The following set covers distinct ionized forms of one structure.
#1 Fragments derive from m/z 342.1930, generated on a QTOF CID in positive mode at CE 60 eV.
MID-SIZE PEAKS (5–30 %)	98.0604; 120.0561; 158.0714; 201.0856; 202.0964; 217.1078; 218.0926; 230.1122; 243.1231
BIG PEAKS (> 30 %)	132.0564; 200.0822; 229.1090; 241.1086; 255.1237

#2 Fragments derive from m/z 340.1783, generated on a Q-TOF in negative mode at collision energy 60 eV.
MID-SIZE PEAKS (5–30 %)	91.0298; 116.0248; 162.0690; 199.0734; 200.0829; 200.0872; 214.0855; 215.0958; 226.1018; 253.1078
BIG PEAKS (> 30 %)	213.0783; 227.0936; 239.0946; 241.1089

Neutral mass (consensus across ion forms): 341.1857 from 342.1930 as [M+H]+, 341.1856 from 340.1783 as [M-H]-
Formula: C18H23N5O2
Peak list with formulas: from the [M-H]- precursor, 241.1089 C13H13N4O-, 239.0946 C13H11N4O-, 227.0936 C12H11N4O-, 213.0783 C11H9N4O-, 200.0829 C11H10N3O-
Proposed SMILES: Cc1nc(-c2ccc(N3CC(C(N)=O)CCC3C)nc2)[nH]c(=O)c1C
Library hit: 1-[5-(4,5-dimethyl-6-oxo-1,6-dihydropyrimidin-2-yl)pyridin-2-yl]-6-methylpiperidine-3-carboxamide
